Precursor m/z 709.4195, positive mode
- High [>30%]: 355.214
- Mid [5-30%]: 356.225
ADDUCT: [2M+H]+
FORMULA: C20H26N4O2
FRAGMENTS: 355.214 C20H27N4O2+
RDBE: 10
NAME: 4-{1-[5-methyl-1-(oxan-4-yl)-1H-pyrazole-4-carbonyl]piperidin-3-yl}pyridine
SMILES: Cc1c(C(=O)N2CCCC(c3ccncc3)C2)cnn1C1CCOCC1
INSTRUMENT: Bruker timsTOF Pro 2
COLLISION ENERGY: 40 eV
CCS: 271.4
